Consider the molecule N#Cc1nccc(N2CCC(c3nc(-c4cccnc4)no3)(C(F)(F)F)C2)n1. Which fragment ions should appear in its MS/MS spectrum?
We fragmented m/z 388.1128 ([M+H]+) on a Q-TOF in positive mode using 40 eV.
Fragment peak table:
LARGE (30-100%): [241.0700 / 137.0217]
MEDIUM (5-30%): [221.0639 / 148.0513 / 201.0575 / 269.0646 / 109.0268 / 388.1133]
Ion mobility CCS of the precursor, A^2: 178.2
